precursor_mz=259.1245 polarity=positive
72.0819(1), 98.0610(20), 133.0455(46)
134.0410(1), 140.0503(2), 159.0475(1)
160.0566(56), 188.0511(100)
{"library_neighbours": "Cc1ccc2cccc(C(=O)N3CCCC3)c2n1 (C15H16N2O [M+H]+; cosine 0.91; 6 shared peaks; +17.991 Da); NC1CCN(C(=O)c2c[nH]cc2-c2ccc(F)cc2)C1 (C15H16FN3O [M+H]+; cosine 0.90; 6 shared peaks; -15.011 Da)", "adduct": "[M+H]+", "candidate_formulas": "C17H19Cl (-1.2 ppm), C15H15FN2O (+1.5 ppm), C12H16F2N2O2 (-2.9 ppm), C13H20FO2P (-4.9 ppm), C10H21F2O3P (-9.4 ppm); 15 CHNOPSFCl formulas within 10 ppm", "formula": "C15H15FN2O", "smiles": "O=C(c1c[nH]cc1-c1ccc(F)cc1)N1CCCC1", "name": "3-(4-fluorophenyl)-4-(pyrrolidine-1-carbonyl)-1H-pyrrole", "instrument": "Bruker timsTOF Pro 2", "collision_energy": "40 eV", "ccs": "156.7"}
